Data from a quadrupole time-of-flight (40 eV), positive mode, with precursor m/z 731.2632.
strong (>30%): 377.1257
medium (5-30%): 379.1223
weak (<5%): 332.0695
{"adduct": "[2M+Na]+", "formula": "C15H22N4O4S", "precursor_ion": "C30H44N8NaO8S2+", "rdbe": "7"}
